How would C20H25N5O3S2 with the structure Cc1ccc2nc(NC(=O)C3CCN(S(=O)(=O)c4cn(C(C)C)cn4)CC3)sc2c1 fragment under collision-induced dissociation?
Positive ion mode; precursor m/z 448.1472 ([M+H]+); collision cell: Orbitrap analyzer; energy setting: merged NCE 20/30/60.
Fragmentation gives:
#peak_mz,relative abundance,annotation
82.065,11,C5H8N+
160.017,13,C4H6N3O2S+
165.048,51,C8H9N2S+
191.048,73,C6H11N2O3S+
202.064,39,C7H12N3O2S+
256.111,73,C11H18N3O2S+
284.106,100,C12H18N3O3S+
448.147,87,C20H26N5O3S2+
